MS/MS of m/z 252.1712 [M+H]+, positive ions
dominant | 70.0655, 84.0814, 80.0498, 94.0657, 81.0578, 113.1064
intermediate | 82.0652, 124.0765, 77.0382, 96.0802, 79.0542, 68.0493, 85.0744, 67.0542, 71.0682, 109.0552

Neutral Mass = 251.1634
Formula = C13H21N3O2
Smiles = CC(C)c1cnc(CN2CCCNC(=O)C2C)o1
Name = (3S)-3-methyl-4-{[5-(propan-2-yl)-1,3-oxazol-2-yl]methyl}-1,4-diazepan-2-one
Instrument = Bruker timsTOF Pro 2
Collision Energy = 60 eV
Ccs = 158.0
